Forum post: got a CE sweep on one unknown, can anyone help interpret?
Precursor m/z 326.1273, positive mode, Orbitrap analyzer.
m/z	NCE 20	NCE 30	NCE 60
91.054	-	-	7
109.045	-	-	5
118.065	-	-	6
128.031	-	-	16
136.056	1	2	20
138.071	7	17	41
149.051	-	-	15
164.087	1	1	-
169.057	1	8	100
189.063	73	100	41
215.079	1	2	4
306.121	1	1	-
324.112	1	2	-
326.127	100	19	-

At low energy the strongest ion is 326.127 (C16H16F4N3+), but at high energy 169.057 (C8H7F2N2+) outgrows it.
By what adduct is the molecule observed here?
[M+H]+
For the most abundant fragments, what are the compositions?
189.063 C8H8F3N2+; 169.057 C8H7F2N2+; 149.051 C8H6FN2+; 138.071 C8H9FN+; 136.056 C8H7FN+; 128.031 C6H4F2N+
Which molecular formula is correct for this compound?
C16H15F4N3
Give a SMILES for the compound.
Fc1ccc(N2CCN(c3ncccc3C(F)(F)F)CC2)cc1
Title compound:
1-(4-fluorophenyl)-4-[3-(trifluoromethyl)pyridin-2-yl]piperazine
